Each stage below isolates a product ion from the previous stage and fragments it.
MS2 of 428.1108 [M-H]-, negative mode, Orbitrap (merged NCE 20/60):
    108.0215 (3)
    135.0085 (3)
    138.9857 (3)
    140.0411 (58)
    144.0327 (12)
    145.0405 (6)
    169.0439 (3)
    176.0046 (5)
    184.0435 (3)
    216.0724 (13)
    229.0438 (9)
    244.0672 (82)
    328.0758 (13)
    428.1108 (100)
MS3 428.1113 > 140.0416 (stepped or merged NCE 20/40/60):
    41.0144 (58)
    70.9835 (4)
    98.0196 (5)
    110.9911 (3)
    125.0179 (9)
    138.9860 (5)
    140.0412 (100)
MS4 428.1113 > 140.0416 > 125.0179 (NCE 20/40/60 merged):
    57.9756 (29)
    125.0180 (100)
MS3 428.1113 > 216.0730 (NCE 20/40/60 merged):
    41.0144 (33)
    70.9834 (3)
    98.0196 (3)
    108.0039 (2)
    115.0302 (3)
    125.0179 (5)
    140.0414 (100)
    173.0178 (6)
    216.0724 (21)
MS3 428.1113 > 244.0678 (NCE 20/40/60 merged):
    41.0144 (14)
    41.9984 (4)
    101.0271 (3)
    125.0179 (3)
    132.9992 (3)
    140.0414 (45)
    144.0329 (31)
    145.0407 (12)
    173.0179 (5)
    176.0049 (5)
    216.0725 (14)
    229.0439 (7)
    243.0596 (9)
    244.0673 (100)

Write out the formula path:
C21H22N3O3S2- -(C15H14NO3S)-> C6H8N2S- -(CH3)-> C5H5N2S-
C21H22N3O3S2- -(C8H10NO2S)-> C13H12N2OS-
Formula	C21H23N3O3S2
Smiles	CC(C)c1csc(NC(=O)c2ccc(S(=O)(=O)N(C)Cc3ccccc3)cc2)n1
